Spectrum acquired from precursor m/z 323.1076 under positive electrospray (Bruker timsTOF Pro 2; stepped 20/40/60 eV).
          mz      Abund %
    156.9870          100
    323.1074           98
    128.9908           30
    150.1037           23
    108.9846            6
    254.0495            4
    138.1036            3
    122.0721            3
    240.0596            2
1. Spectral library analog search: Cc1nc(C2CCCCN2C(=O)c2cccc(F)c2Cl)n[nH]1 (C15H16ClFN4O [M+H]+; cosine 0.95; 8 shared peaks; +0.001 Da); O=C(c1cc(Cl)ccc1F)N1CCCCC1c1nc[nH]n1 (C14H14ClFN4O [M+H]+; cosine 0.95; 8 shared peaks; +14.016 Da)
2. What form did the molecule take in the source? [M+H]+
3. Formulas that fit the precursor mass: C20H15FO3 (-0.6 ppm), C15H16ClFN4O (+2.0 ppm), C15H15F5O2 (+3.4 ppm), C17H16F2O4 (-4.2 ppm), C10H19ClN6O2S (+7.6 ppm); 68 CHNOPSFCl formulas within 10 ppm
4. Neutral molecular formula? C15H16ClFN4O
5. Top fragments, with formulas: 156.9870 C7H3ClFO+, 128.9908 C6H3ClF+
6. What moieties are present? amide; benzene ring; piperidine; aryl fluoride; aryl chloride
7. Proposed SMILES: Cc1nc(C2CCCCN2C(=O)c2cccc(Cl)c2F)n[nH]1
